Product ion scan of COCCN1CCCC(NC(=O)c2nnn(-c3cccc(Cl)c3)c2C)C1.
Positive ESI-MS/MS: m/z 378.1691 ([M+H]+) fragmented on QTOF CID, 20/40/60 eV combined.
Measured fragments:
big peaks at m/z 378.169 [C18H25ClN5O2+]; 142.124 [C8H16NO+].
mid-size peaks at m/z 192.022; 185.129 [C9H17N2O2+]; 164.027; 153.103 [C8H13N2O+]; 110.097 [C7H12N+]; 84.082 [C5H10N+].
small peaks at m/z 114.092 [C6H12NO+]; 111.001 [C6H4Cl+].
